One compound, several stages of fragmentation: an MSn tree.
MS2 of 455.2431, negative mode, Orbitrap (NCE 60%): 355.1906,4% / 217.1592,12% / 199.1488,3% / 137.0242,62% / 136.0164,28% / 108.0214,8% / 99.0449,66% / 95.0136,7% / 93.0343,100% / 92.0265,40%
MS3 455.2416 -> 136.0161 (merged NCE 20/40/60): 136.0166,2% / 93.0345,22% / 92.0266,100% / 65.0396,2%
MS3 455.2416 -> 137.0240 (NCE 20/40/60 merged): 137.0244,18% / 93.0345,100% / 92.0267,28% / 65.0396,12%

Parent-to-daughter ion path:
C27H35O6- -(C20H31O3)-> C7H4O3-
C27H35O6- -(C20H30O3)-> C7H5O3-
1. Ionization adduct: [M-H]-
2. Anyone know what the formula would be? C27H36O6
3. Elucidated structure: c1cc(O)ccc1C(=O)OC1CC(C)=CC(OC(=O)C(C)=CC)C2(C)CCC(O)(C(C)C)C12
4. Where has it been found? Ferula communis, Ferula vesceritensis
